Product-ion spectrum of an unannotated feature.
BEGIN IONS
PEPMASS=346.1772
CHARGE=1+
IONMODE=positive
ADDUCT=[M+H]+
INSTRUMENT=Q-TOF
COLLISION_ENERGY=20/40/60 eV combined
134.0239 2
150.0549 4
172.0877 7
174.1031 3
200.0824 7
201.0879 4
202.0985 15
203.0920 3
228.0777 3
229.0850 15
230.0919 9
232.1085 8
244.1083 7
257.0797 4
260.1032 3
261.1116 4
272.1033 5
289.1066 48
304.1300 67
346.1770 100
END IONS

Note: [M+H]+ assumed; M = 346.1772 - 1.0073 = 345.1699 Da.
Note: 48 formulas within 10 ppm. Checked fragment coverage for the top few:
C11H23N9O2S +1.1 ppm, 60%
C10H25ClFN7O3 +2.3 ppm, 66%
C9H25FN7O4P +2.8 ppm, 59%
C18H23N3O4 +3.1 ppm, 92%
Given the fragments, C18H23N3O4 is the most plausible formula (+3.1 ppm; RDBE 9).
Annotated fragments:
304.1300 C15H18N3O4+, loss of propene (C3H6)
289.1066 C14H15N3O4+, loss of C4H9
272.1033 C14H14N3O3+, loss of C4H10O
244.1083 C13H14N3O2+, loss of C5H10O2
232.1085 C12H14N3O2+, loss of C6H10O2
230.0919 C12H12N3O2+, loss of C6H12O2
202.0985 C11H12N3O+, loss of C7H12O3
200.0824 C11H10N3O+, loss of C7H14O3
172.0877 C10H10N3+, loss of C8H14O4
Result: methyl 3-[3-methoxy-4-(propan-2-yloxy)phenyl]-5H,6H,7H,8H-[1,2,4]triazolo[4,3-a]pyridine-6-carboxylate | C18H23N3O4 | COC(=O)C1CCc2nnc(-c3ccc(OC(C)C)c(OC)c3)n2C1
